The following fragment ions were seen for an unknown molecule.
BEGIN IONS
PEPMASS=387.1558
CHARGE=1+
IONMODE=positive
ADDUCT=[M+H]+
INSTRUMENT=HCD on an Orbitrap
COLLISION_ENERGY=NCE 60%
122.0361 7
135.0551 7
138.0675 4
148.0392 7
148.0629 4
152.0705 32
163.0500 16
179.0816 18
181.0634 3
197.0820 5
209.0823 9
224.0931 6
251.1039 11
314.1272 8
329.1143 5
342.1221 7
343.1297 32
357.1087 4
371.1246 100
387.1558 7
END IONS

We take [M+H]+, so the intact neutral weighs 387.1558 - 1.0073 = 386.1485 Da.
Considering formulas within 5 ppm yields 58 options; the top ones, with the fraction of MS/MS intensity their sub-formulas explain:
C17H23FN2O7 -1.1 ppm, 99%
C21H18N6O2 -1.6 ppm, 100%
C12H20FN10O2P -1.8 ppm, 100%
Rather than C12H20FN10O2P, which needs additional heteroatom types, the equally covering C21H18N6O2 is selected (-1.6 ppm, RDBE 16).
The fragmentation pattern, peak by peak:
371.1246 C20H15N6O2+, loss of CH4
357.1087 C19H13N6O2+, loss of C2H6
343.1297 C19H15N6O+, loss of C2H4O
329.1143 C18H13N6O+, loss of C3H6O
251.1039 C13H11N6+, loss of C8H8O2
138.0675 C8H10O2+, loss of C13H9N6
122.0361 C7H6O2+, loss of C14H13N6
Compound: c1(-c2ccc(OC)c(OC)c2)nc2c3cnn(-c4ccccc4C)c3ncn2n1; Formula: C21H18N6O2
